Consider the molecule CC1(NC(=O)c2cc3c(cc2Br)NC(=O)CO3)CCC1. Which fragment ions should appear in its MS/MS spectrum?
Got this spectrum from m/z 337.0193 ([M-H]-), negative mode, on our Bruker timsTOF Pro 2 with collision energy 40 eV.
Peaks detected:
{"ms2": [[78.918, 100.0, "Br-"], [158.062, 20.6], [199.053, 14.4, "C11H7N2O2-"]]}
Ion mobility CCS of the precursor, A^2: 177.9
